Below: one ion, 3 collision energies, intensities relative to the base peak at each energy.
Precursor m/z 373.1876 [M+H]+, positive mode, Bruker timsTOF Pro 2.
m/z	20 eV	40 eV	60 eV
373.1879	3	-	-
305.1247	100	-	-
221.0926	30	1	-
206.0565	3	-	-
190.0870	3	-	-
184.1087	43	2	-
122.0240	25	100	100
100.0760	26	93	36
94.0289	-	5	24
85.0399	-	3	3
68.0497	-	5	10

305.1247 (C14H17N4O4+) dominates at low energy and 122.0240 (C6H4NO2+) at high energy.
{"formula": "C19H24N4O4", "smiles": "COC1CC(c2nnc(C)o2)N(C(=O)c2ccc(OC3CCCC3)nc2)C1"}
